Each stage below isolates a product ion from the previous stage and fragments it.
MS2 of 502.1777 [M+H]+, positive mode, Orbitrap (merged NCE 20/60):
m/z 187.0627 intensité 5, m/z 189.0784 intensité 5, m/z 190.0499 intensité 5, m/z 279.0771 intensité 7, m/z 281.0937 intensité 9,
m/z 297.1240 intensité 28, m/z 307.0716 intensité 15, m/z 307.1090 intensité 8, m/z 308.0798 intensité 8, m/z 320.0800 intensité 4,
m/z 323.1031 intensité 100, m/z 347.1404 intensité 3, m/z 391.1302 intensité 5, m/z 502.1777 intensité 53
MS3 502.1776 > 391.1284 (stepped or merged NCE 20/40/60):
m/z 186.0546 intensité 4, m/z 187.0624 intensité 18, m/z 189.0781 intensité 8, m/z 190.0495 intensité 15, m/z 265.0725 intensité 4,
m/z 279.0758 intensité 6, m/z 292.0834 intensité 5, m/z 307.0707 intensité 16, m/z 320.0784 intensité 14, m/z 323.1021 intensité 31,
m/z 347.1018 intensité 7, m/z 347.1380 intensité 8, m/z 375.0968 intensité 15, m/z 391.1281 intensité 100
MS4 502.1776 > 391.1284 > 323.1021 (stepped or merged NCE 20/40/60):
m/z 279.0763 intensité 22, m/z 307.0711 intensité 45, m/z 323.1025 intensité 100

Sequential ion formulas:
C28H25FN3O5+ -(C6H6FN)-> C22H19N2O5+ -(C4H4O)-> C18H15N2O4+
1. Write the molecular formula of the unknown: C28H24FN3O5
2. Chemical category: Ethers
3. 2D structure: c1cc(Oc2ccnc3cc(OC)c(OC)cc23)ccc1NC(=O)C1(C(=O)Nc2ccc(F)cc2)CC1
4. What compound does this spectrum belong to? Cabozantinib
